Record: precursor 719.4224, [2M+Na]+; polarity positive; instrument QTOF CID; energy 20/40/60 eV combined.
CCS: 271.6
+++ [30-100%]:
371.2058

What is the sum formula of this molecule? C18H28N4O3. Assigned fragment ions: 371.2058 C18H28N4NaO3+. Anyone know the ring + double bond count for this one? 7.
